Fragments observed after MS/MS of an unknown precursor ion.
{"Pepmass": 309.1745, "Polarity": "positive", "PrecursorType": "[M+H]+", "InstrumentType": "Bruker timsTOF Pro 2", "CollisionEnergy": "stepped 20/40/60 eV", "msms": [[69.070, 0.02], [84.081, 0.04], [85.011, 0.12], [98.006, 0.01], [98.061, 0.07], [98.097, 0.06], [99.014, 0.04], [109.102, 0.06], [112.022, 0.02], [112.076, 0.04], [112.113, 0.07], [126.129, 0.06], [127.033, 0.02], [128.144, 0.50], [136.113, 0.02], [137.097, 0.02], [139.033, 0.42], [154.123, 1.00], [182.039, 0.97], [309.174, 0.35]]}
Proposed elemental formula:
C15H24N4OS
Annotation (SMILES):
CC(C)C1CCCCN1C(=O)NCc1nnc(C2CC2)s1
What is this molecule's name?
N-[(5-cyclopropyl-1,3,4-thiadiazol-2-yl)methyl]-2-(propan-2-yl)piperidine-1-carboxamide
